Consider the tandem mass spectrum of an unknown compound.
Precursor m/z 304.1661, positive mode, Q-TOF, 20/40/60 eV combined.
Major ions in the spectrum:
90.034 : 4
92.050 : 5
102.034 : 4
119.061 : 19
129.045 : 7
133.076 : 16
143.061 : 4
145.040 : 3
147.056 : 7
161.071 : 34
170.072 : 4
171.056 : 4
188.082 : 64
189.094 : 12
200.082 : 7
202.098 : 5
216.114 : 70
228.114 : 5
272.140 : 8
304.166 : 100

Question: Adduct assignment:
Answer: [M+H]+
Question: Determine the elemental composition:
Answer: C16H21N3O3
Question: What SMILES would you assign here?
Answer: CCn1c(=O)c(N2CCOC(COC)C2)nc2ccccc21
